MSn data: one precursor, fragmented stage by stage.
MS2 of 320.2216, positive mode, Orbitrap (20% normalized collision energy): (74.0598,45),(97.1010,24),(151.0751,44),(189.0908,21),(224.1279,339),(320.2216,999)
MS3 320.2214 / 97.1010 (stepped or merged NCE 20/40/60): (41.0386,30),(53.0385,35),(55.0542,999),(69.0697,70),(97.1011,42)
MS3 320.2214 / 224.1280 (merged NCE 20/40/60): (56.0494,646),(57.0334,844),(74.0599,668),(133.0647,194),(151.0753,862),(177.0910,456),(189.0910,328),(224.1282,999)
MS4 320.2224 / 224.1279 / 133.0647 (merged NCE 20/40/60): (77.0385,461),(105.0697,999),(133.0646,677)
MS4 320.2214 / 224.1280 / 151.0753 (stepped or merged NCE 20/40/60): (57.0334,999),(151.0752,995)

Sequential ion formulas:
C19H30NO3+, minus C12H17NO3 gives C7H13+
C19H30NO3+, minus C7H12 gives C12H18NO3+, minus C3H9NO2 gives C9H9O+
C19H30NO3+, minus C7H12 gives C12H18NO3+, minus C3H7NO gives C9H11O2+
1. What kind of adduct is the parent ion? [M+H]+
2. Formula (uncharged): C19H29NO3
3. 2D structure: CCC(=O)c1ccc(OCC(O)CNC2CCCCCC2)cc1
